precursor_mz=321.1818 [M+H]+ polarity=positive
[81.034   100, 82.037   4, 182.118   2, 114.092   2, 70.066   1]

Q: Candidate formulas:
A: C16H29ClO4 (-2.9 ppm), C17H24N2O4 (+2.9 ppm), C17H24F4O (-5.6 ppm), C11H25N6O3P (+6.1 ppm); 27 CHNOPSFCl formulas within 10 ppm
Q: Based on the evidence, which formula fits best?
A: C17H24N2O4
Q: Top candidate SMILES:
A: O=C(NC1CC2CCC1O2)N(Cc1ccco1)CC1CCCO1
Q: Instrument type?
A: Bruker timsTOF Pro 2
Q: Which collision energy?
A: 40 eV
